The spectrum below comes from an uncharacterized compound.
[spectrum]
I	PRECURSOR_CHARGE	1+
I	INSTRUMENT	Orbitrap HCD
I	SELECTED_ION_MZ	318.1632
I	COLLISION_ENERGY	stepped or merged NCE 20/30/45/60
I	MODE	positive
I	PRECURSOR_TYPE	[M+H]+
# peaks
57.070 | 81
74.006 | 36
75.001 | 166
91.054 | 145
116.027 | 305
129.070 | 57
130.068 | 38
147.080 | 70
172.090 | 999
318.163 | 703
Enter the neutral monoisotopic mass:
317.1562
Note: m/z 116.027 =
C3H6N3S+
What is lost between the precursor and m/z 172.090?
C10H10O
Informative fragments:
91.054 = benzyl/tropylium, 57.070 = butyl cation
Assigned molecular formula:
C17H23N3OS
Which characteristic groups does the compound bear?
amide, benzene ring
Candidate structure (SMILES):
CC(C)(C)Cc1nnc(NC(=O)CCCc2ccccc2)s1
Compound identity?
N-[5-(2,2-dimethylpropyl)-1,3,4-thiadiazol-2-yl]-4-phenylbutanamide
